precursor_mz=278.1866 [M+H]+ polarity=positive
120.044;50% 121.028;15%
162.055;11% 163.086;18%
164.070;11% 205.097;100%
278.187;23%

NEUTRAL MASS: 277.1790
FORMULA: C15H23N3O2
FRAGMENTS: 205.097 C11H13N2O2+, 163.086 C9H11N2O+, 120.044 C7H6NO+
SMILES: CCN(CC)CCNC(=O)c1ccc(NC(C)=O)cc1
NAME: N-Acetylprocainamide
INSTRUMENT: Orbitrap ID-X
COLLISION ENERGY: stepped or merged NCE 20/30/60
